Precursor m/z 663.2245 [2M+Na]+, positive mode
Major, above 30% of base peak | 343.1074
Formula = C16H17FN2O4
Instrument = Bruker timsTOF Pro 2
Collision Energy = 20 eV
Ccs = 239.1
